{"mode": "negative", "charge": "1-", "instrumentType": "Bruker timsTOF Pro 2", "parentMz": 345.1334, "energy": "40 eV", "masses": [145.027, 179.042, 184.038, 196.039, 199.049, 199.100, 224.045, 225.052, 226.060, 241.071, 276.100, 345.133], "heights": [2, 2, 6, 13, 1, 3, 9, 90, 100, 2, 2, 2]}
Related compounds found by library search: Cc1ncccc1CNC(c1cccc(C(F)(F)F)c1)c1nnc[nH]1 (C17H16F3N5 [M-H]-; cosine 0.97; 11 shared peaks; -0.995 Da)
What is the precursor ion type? [M-H]-
Provide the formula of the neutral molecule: C18H17F3N4
Can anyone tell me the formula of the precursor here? C18H16F3N4-
Peak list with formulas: 226.060 C10H7F3N3-; 224.045 C10H5F3N3-; 184.038 C9H5F3N-
Identify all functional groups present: secondary amine, benzene ring, trifluoromethyl
Proposed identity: [(2-methylphenyl)methyl][(4H-1,2,4-triazol-3-yl)[3-(trifluoromethyl)phenyl]methyl]amine
Predicted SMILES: Cc1ccccc1CNC(c1cccc(C(F)(F)F)c1)c1nnc[nH]1
